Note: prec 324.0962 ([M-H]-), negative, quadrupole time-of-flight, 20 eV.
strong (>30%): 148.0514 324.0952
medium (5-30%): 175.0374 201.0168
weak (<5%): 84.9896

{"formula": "C15H14F3N3O2", "rdbe": "9", "groups": "amide, benzene ring, pyrazole, trifluoromethyl", "name": "N-(3-cyclopropyl-1H-pyrazol-5-yl)-2-[3-(trifluoromethoxy)phenyl]acetamide", "smiles": "O=C(Cc1cccc(OC(F)(F)F)c1)Nc1cc(C2CC2)n[nH]1"}
